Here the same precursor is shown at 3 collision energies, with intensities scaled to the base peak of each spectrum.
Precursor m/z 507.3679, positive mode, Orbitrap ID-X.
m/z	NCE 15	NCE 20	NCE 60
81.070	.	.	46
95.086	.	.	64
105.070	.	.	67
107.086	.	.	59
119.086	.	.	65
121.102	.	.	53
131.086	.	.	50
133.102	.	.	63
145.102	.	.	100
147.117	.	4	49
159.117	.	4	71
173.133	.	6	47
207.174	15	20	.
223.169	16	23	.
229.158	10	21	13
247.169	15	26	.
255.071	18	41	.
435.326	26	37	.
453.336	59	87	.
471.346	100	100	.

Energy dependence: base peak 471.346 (C30H47O4+) at low CE -> 145.102 (C11H13+) at high CE.
{"adduct": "[M+H]+", "formula": "C30H50O6", "np_class": "Terpenoids / Triterpenoids", "smiles": "CC1(C)CC2C3=CCC4C5(C)CCC(O)C(C)(CO)C5CCC4(C)C3(C)CC(O)C2(CO)C(O)C1O", "reported_from": "Gymnema sylvestre, Camellia sasanqua, Camellia oleifera, Aesculus indica, among others"}
